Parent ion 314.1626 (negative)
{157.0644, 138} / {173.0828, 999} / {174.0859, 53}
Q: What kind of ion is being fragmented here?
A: [M-H]-
Q: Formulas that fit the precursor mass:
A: C8H23ClFN9O (+0.2 ppm), C16H21N5O2 (+1.1 ppm), C8H26ClN9S (-6.9 ppm), C16H26FNO2S (+9.7 ppm); 24 CHNOPSFCl formulas within 10 ppm
Q: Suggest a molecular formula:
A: C16H21N5O2
Q: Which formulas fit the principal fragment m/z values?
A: 173.0828 C9H9N4-
Q: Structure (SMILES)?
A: O=C(NCc1nc(-c2ccccc2)n[nH]1)NC1CCC(O)CC1
Q: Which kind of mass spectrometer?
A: Bruker timsTOF Pro 2
Q: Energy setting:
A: 40 eV
Q: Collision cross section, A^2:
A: 180.0
